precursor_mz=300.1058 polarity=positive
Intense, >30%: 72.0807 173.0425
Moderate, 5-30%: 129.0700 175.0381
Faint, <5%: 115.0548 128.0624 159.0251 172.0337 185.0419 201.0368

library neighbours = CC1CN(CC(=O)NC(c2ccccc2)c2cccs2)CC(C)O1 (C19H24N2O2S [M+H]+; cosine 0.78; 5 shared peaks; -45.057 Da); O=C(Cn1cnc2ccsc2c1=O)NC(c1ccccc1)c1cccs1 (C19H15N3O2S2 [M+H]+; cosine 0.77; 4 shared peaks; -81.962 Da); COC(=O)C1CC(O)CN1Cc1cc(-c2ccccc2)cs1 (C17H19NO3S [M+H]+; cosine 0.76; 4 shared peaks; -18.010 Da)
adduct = [M+H-NH3]+
candidate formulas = C17H20N2O2S (+1.7 ppm), C8H21ClN6O5 (-3.6 ppm), C9H24N4O4S2 (+3.7 ppm), C13H20N2O7 (-6.3 ppm); 52 CHNOPSFCl formulas within 10 ppm
formula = C17H20N2O2S
rdbe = 9
smiles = CC(C)N(CC(N)=O)C(=O)CSc1ccc2ccccc2c1
instrument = Bruker timsTOF Pro 2
collision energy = 40 eV
ccs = 164.4
